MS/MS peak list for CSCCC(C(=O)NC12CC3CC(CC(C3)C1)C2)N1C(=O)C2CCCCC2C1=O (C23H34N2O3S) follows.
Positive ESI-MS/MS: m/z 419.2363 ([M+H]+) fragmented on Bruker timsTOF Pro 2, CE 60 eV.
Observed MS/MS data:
67.055 ... 2 (C5H7+); 77.039 ... 5 (C6H5+); 79.055 ... 13 (C6H7+); 81.070 ... 4 (C6H9+); 91.055 ... 3 (C7H7+); 93.070 ... 19 (C7H9+); 107.086 ... 15 (C8H11+); 135.117 ... 100 (C10H15+); 192.102 ... 3 (C11H14NO2+)
